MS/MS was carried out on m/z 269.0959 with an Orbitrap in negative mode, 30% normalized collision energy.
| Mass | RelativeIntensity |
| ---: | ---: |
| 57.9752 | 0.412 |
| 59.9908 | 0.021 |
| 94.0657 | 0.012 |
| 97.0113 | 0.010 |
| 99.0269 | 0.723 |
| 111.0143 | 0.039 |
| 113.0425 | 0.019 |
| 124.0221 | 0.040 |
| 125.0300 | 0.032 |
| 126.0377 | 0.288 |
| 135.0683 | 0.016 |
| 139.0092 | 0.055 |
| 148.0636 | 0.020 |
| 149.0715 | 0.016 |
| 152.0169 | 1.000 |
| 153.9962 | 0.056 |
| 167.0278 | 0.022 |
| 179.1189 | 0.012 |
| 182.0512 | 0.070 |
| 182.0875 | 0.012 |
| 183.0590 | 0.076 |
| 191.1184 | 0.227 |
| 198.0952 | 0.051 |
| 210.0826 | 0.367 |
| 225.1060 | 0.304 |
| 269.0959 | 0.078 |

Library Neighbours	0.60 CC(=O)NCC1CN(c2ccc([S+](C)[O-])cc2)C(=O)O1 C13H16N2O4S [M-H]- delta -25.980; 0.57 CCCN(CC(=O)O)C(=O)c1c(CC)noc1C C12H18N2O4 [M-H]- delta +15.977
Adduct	[M-H]-
Candidate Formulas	C13H11FN6 (+0.9 ppm), C12H18N2O3S (-2.4 ppm), C14H19ClO3 (+3.3 ppm), C12H21ClF2S (+4.1 ppm), C12H15F5O (-4.2 ppm); 14 CHNOPSFCl formulas within 5 ppm
Formula	C12H18N2O3S
Precursor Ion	C12H17N2O3S-
Fragments	225.1060 C11H17N2OS-, 210.0826 C10H14N2OS-, 183.0590 C8H11N2OS-, 152.0169 C7H6NOS-, 126.0377 C6H8NS-
Smiles	CCCN(CC(=O)O)C(=O)c1ncsc1C(C)C
